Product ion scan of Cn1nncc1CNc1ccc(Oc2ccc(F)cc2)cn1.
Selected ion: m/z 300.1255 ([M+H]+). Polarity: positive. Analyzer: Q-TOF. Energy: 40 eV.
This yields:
ions = [(84.056, 56, "C3H6N3+"), (97.063, 3), (106.052, 8), (109.043, 4, "C7H6F+"), (133.045, 11), (188.051, 15, "C11H7FNO+"), (204.070, 3), (217.078, 100, "C12H10FN2O+")]
